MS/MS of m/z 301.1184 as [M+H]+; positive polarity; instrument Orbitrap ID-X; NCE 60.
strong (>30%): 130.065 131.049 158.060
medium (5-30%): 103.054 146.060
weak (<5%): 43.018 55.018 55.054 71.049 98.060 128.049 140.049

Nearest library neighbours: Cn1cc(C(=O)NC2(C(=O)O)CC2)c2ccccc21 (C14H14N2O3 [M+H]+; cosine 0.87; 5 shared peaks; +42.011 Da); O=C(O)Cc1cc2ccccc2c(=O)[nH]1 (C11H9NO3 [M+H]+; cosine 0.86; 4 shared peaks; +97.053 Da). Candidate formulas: C16H16N2O4 (+0.4 ppm), C17H12N6 (-4.1 ppm), C12H23F2O2PS (-4.4 ppm), C11H16F4N2O3 (+4.7 ppm); 22 CHNOPSFCl formulas within 5 ppm. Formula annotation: C16H16N2O4. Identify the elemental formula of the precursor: C16H17N2O4+. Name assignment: rac-(1R,2R)-2-{[(1-oxo-1,2-dihydroisoquinolin-4-yl)methyl]carbamoyl}cyclobutane-1-carboxylic acid. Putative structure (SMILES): O=C(O)C1CCC1C(=O)NCc1c[nH]c(=O)c2ccccc12.
